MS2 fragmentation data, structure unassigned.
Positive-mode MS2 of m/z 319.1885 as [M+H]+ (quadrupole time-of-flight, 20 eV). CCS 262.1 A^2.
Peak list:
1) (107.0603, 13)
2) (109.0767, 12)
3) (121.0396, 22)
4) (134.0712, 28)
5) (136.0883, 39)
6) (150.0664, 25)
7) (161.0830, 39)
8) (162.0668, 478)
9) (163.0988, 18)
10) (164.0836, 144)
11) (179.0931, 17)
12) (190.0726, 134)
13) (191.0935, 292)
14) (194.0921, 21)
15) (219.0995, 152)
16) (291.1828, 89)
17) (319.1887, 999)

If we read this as [M+H]+, the neutral should be 319.1885 - 1.0073 = 318.1812 Da.
Of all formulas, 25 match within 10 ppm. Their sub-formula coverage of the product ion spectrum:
C12H23FN6O3 -1.1 ppm, 84%
C15H22N6O2 +2.5 ppm, 100%
C10H23ClN10 +5.2 ppm, 96%
C12H23F5N4 -9.6 ppm, 59%
The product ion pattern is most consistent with C15H22N6O2 (mass error +2.5 ppm, RDBE 8).
Observed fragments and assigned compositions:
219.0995 C9H11N6O+, loss of C6H12O
191.0935 C9H11N4O+, loss of C6H12N2O
190.0726 C8H8N5O+, loss of C7H15NO
164.0836 C8H10N3O+, loss of C7H13N3O
162.0668 C8H8N3O+, loss of C7H15N3O
161.0830 C8H9N4+, loss of C7H14N2O2
Here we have 4-[3-(2-methoxyethyl)-3-methylazetidine-1-carbonyl]-5-methyl-1-(1-methyl-1H-pyrazol-3-yl)-1H-1,2,3-triazole, C15H22N6O2, whose SMILES is COCCC1(C)CN(C(=O)c2nnn(-c3ccn(C)n3)c2C)C1.
